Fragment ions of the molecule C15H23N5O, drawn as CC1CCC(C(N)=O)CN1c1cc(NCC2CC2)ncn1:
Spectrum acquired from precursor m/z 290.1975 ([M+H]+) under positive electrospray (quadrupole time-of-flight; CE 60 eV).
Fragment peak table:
strong (>30%): 123.0671 135.0668 149.0819
medium (5-30%): 79.0299 79.0547 81.0703 95.0481 105.0444 107.0464 111.0673 122.0723 147.0664 163.0980 175.0987 177.1138 191.1278
Collision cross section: 176.5
